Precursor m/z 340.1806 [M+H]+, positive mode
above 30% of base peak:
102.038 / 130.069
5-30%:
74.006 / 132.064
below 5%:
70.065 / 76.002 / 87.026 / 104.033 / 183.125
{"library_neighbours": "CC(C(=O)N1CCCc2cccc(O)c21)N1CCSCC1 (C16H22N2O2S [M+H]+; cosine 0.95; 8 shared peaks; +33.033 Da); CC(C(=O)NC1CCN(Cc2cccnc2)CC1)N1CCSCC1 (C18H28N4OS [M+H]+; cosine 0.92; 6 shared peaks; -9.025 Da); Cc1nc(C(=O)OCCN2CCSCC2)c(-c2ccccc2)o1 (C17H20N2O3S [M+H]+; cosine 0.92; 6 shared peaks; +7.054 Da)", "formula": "C15H25N5O2S", "fragments": "130.069 C6H12NS+; 102.038 C4H8NS+; 74.006 C2H4NS+", "rdbe": "6", "groups": "amide, tertiary amine, thioether, morpholine", "name": "1-[2-(4-ethyl-4H-1,2,4-triazol-3-yl)morpholin-4-yl]-2-(thiomorpholin-4-yl)propan-1-one", "smiles": "n1(CC)cnnc1C1CN(C(=O)C(C)N2CCSCC2)CCO1", "instrument": "Bruker timsTOF Pro 2", "collision_energy": "60 eV", "ccs": "173.1"}
